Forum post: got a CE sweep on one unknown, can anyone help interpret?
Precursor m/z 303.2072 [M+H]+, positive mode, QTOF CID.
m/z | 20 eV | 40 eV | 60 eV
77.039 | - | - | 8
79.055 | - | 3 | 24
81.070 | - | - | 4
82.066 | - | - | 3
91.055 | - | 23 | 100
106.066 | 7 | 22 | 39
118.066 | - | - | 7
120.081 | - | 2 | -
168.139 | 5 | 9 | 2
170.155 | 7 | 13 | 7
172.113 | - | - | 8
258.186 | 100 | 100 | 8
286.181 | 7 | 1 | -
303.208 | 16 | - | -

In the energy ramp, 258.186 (C17H24NO+) starts as the base peak and 91.055 (C7H7+) ends as it.
{"fragments": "258.186 C17H24NO+, 170.155 C10H20NO+, 106.066 C7H8N+, 91.055 C7H7+, 79.055 C6H7+", "formula": "C18H26N2O2", "name": "2-amino-1-[4-(oxan-4-yl)piperidin-1-yl]-2-phenylethan-1-one", "smiles": "NC(C(=O)N1CCC(C2CCOCC2)CC1)c1ccccc1"}
